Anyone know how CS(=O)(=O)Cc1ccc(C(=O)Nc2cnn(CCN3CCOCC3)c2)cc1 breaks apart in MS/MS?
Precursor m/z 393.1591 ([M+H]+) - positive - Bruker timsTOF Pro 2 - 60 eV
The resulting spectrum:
[70.066, 0.17]; [84.081, 0.12]; [100.075, 0.02]; [114.092, 1.00]; [118.043, 0.05]
CCS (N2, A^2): 189.4
